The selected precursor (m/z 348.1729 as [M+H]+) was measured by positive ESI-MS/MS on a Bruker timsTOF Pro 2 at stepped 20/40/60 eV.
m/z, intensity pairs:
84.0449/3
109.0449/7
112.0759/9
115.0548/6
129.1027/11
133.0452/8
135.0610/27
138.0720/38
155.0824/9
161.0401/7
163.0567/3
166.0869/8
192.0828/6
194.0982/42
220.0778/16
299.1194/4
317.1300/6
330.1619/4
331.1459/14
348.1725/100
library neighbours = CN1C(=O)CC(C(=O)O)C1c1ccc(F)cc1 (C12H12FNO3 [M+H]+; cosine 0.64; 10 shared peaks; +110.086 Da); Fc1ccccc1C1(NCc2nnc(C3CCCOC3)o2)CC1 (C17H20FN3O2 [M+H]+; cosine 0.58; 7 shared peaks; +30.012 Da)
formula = C18H22FN3O3
fragments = 331.1459 C18H20FN2O3+, 220.0778 C12H11FNO2+, 194.0982 C11H13FNO+, 138.0720 C8H9FN+, 135.0610 C9H8F+, 133.0452 C9H6F+, 129.1027 C6H13N2O+, 112.0759 C6H10NO+
diagnostic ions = 109.0449 = fluorobenzyl
smiles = CN1C(=O)CC(C(=O)NC2CCNC(=O)CC2)C1c1ccc(F)cc1
name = rac-(2R,3R)-2-(4-fluorophenyl)-1-methyl-5-oxo-N-(7-oxoazepan-4-yl)pyrrolidine-3-carboxamide
